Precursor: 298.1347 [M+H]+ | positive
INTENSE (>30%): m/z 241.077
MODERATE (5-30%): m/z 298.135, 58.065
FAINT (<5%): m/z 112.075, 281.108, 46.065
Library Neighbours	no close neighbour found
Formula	C17H16FN3O
Groups	primary amine, benzene ring, pyrimidine, aryl fluoride
Smiles	c1ccccc1-n1c(C(N)CC)nc2cccc(F)c2c1=O
Instrument	Orbitrap ID-X
Collision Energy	NCE 20%
